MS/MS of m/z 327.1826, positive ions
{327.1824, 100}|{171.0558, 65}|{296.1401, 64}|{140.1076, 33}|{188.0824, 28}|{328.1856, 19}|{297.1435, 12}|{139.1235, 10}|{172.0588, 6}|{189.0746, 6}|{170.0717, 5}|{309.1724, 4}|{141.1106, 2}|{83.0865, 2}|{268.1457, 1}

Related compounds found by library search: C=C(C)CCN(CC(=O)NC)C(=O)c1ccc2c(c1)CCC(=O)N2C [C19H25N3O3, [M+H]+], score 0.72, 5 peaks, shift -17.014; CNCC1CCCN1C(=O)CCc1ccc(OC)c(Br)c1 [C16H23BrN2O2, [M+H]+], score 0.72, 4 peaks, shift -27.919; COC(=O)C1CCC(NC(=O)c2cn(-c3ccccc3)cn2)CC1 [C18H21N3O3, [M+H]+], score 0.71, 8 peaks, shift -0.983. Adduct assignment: [M+H]+. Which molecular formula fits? C18H22N4O2. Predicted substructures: amide, benzene ring, imidazole. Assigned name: N-[4-(methylcarbamoyl)cyclohexyl]-1-phenyl-1H-imidazole-4-carboxamide. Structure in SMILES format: C(=O)(NC1CCC(C(=O)NC)CC1)c1cn(-c2ccccc2)cn1. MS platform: Bruker timsTOF Pro 2. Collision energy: 20 eV. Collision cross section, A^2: 183.1.
